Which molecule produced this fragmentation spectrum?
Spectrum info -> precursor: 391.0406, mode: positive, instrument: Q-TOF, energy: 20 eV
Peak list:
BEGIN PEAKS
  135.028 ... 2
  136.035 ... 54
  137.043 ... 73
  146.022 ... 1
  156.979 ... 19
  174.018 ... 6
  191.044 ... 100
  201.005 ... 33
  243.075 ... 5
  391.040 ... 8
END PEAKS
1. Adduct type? [M+H]+
2. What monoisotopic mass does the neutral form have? 390.0320
3. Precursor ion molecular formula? C15H14F3N2O3S2+
4. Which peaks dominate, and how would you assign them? 191.044 C7H6F3N2O+
5. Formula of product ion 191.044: C7H6F3N2O+
6. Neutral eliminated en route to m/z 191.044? C8H8O2S2
7. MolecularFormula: C15H13F3N2O3S2
8. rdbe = 9
9. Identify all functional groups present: amide, pyridine, thiophene, trifluoromethyl
10. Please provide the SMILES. CC1CC(NC(=O)c2ccc(C(F)(F)F)cn2)c2ccsc2S1(=O)=O
